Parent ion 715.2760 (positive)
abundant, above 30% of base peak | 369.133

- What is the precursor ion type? [2M+Na]+
- Which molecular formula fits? C20H18N4O2
- Exercise: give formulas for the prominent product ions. 369.133 C20H18N4NaO2+
- Instrument: Bruker timsTOF Pro 2
- Which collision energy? 20 eV
- CCS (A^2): 253.1
